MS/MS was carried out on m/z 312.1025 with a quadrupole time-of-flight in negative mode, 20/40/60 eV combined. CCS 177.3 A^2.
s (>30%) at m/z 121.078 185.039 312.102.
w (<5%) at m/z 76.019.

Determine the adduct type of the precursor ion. [M-H]-
Molecular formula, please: C13H19N3O4S
Propose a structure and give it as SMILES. CN(C)c1ccc(S(=O)(=O)N2CCCCC2C(=O)O)cn1
